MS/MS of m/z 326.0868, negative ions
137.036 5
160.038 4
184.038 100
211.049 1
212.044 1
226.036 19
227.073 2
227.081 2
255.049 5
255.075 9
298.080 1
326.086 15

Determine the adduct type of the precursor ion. [M-H]-. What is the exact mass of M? 327.0943. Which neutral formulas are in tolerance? C12H23Cl2N3OS (+0.6 ppm), C13H12F3N5O2 (-0.7 ppm), C7H17ClF3N5O4 (+6.0 ppm); 58 CHNOPSFCl formulas within 10 ppm. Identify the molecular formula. C13H12F3N5O2. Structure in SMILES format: NC(=O)CCNC(=O)c1cn(-c2ccccc2C(F)(F)F)nn1. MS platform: Bruker timsTOF Pro 2. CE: 20 eV. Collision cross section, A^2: 171.1.
